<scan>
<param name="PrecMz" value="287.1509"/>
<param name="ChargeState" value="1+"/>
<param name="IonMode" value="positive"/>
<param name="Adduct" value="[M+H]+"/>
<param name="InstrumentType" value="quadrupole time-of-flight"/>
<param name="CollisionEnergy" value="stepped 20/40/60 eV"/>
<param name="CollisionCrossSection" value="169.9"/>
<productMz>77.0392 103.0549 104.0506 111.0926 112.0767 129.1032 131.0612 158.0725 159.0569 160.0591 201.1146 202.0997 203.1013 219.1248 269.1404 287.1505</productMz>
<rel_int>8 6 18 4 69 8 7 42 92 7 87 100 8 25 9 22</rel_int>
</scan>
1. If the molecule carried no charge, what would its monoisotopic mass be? 286.1430
2. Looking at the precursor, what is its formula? C15H19N4O2+
3. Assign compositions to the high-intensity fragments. 269.1404 C15H17N4O+, 219.1248 C11H15N4O+, 202.0997 C11H12N3O+, 201.1146 C11H13N4+, 159.0569 C9H7N2O+, 158.0725 C9H8N3+, 112.0767 C6H10NO+, 77.0392 C6H5+
4. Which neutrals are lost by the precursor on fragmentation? H2O (water) to 269.1404
5. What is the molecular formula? C15H18N4O2
6. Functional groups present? amide, benzene ring, pyrazole
7. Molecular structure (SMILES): Cc1ccc2[nH]nc(C(=O)NCCNC(=O)C3CC3)c2c1
8. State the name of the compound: N-[2-(cyclopropylformamido)ethyl]-5-methyl-1H-indazole-3-carboxamide
